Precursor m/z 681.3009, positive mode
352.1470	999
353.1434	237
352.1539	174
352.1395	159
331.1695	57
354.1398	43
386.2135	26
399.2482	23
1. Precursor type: [2M+Na]+
2. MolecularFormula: C18H23N3OS
3. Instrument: Bruker timsTOF Pro 2
4. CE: 20 eV
5. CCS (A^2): 259.9
